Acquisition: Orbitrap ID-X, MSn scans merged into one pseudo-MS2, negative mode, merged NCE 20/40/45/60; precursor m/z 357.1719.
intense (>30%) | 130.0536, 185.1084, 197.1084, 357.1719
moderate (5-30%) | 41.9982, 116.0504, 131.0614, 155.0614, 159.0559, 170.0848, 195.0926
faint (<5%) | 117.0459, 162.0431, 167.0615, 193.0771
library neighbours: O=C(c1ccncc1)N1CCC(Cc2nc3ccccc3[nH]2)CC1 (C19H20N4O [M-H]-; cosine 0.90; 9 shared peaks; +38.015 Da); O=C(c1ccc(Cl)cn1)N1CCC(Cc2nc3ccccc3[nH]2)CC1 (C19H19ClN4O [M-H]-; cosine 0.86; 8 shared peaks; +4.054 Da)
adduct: [M-H]-
candidate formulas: C18H27FO6 (0.0 ppm), C22H22N4O (-0.5 ppm), C22H30S2 (+0.8 ppm), C9H21F3N10O2 (-2.6 ppm), C11H24F2N6O5 (+4.3 ppm); 29 CHNOPSFCl formulas within 5 ppm
formula: C22H22N4O
diagnostic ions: 41.9982 = cyanate
groups: amide, nitrile, benzene ring, piperidine, imidazole
smiles: c1cccc2[nH]c(CC3CCN(C(=O)c4ccc(C#N)cc4C)CC3)nc12
